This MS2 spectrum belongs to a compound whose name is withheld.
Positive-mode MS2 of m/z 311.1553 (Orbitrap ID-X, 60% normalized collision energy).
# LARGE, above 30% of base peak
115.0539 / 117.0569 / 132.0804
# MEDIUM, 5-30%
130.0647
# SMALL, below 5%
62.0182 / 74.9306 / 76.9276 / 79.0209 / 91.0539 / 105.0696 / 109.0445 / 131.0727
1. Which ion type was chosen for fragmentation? [M+H-H2O]+
2. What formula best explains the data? C19H21FN2O2
3. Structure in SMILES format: CC(Cc1ccccc1F)NC(=O)NC1Cc2ccccc2C1O
